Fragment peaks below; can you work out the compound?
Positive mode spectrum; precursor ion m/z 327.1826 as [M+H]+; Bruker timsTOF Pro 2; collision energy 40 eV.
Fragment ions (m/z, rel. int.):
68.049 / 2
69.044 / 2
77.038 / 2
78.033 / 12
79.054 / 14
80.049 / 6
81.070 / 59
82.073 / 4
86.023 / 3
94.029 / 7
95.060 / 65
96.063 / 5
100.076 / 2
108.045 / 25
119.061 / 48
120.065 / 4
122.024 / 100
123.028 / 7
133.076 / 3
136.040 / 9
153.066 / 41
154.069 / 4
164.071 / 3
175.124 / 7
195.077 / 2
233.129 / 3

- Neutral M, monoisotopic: 326.1743
- What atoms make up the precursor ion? C18H23N4O2+
- MS2 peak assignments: 153.066 C7H9N2O2+, 122.024 C6H4NO2+, 119.061 C7H7N2+, 108.045 C6H6NO+, 95.060 C5H7N2+, 81.070 C6H9+, 79.054 C6H7+, 78.033 C5H4N+
- What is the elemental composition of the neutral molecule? C18H22N4O2
- Output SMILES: O=C(NC1CCC(Nc2ccccn2)CC1)c1cc(C2CC2)no1
